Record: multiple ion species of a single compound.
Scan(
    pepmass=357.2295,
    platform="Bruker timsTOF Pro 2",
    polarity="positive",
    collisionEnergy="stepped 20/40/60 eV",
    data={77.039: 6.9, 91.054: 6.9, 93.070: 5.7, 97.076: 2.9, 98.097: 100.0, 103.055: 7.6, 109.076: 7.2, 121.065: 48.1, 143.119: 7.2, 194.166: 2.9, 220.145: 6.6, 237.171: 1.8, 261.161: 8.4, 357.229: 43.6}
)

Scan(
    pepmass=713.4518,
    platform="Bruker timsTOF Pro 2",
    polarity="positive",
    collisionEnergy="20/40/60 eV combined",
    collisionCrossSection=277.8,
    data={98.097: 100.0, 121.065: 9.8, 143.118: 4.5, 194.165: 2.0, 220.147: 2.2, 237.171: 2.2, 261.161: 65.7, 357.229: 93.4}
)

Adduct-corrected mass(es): 356.2222 from 357.2295 as [M+H]+, 356.2223 from 713.4518 as [2M+H]+.
formula: C20H28N4O2
fragments: from the [M+H]+ precursor, 261.161 C15H21N2O2+, 121.065 C8H9O+, 109.076 C6H9N2+, 103.055 C8H7+, 98.097 C6H12N+
smiles: Cc1n[nH]c(C)c1C1CCCCCN1C(=O)NC1CCCc2occc21
